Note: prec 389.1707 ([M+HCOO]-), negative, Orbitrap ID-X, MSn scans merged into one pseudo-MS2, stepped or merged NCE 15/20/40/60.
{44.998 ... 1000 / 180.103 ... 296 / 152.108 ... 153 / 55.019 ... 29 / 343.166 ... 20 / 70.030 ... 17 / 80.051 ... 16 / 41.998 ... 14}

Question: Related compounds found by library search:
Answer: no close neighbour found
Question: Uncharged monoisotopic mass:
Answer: 344.1736
Question: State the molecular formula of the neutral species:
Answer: C19H24N2O4
Question: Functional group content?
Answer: amide; lactam; benzene ring
Question: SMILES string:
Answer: CC(NC(=O)C1CC(=O)N(c2ccc3c(c2)OCCO3)C1)C1CCC1
